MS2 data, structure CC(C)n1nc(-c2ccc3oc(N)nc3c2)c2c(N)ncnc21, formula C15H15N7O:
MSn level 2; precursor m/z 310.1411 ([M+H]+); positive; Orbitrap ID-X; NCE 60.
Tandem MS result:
134.0475, 3 [C7H6N2O+]; 153.0447, 5; 170.0713, 5; 171.0547, 2; 171.0670, 5; 172.0509, 4; 180.0558, 4; 181.0510, 19; 196.0507, 32; 198.0773, 10; 199.0617, 14; 208.0621, 6; 209.0461, 13; 223.0627, 4; 224.0571, 5; 225.0889, 3 [C11H9N6+]; 226.0727, 28; 241.0836, 17; 251.0680, 75 [C12H7N6O+]; 268.0947, 100 [C12H10N7O+]
